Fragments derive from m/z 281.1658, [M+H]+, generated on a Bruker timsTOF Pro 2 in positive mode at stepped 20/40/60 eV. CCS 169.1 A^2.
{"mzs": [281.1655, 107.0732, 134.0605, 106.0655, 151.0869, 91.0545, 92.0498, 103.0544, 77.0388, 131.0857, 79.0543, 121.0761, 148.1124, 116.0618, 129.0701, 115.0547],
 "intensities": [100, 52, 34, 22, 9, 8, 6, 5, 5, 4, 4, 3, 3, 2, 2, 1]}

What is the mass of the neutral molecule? 280.1576
Precursor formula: C18H21N2O+
Note: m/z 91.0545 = C7H7+
Composition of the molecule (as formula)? C18H20N2O
Candidate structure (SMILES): Cc1ccc(CC(=O)NCC2(c3ccccc3)CC2)cn1
